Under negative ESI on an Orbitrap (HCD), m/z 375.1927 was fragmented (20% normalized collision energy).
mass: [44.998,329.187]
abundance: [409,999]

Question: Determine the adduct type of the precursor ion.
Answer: [M+HCOO]-
Question: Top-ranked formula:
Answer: C19H26N2O3
Question: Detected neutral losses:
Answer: CH2O2 (formic acid from the adduct) to 329.187
Question: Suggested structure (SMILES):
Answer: COc1ccc(CNC(=O)NC23CC4CC(CC(C4)C2)C3)cc1O
